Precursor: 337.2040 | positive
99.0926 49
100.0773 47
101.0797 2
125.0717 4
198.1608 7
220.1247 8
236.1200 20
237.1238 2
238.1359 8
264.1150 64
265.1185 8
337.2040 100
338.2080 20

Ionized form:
[M+H]+
What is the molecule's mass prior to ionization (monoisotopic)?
336.1962
Formula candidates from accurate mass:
C17H25FN4O2 (+1.7 ppm), C14H26F2N4O3 (-1.7 ppm), C16H30ClFN2O2 (-3.7 ppm); 27 CHNOPSFCl formulas within 10 ppm
Neutral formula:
C17H25FN4O2
To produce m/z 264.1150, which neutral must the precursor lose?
C4H11N
Key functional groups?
amide; tertiary amine; urea; benzene ring; piperazine; aryl fluoride
What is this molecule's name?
4-{[(4-fluorophenyl)carbamoyl]methyl}-N-methyl-N-(propan-2-yl)piperazine-1-carboxamide
Report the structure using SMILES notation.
CC(C)N(C)C(=O)N1CCN(CC(=O)Nc2ccc(F)cc2)CC1
Instrument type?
Bruker timsTOF Pro 2
Collision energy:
20 eV
CCS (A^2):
187.9
